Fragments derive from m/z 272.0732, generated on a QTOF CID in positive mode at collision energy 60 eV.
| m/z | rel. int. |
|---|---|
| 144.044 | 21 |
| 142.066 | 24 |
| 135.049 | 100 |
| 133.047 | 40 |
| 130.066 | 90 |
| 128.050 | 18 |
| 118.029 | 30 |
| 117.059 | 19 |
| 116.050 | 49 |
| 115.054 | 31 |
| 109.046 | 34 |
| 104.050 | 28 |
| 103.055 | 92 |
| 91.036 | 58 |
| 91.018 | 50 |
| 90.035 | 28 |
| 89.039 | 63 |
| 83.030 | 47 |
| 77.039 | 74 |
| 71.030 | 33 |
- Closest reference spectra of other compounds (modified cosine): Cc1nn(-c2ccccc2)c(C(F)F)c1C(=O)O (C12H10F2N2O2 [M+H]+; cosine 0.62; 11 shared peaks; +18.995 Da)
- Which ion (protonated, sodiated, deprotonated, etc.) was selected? [M+H]+
- Formula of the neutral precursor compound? C12H11F2NO4
- Which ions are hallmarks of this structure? 77.039 = phenyl
- Assigned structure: CC1(C(=O)Nc2ccc(O)c(C(=O)O)c2)CC1(F)F
- Which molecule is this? 5-(2,2-difluoro-1-methylcyclopropaneamido)-2-hydroxybenzoic acid
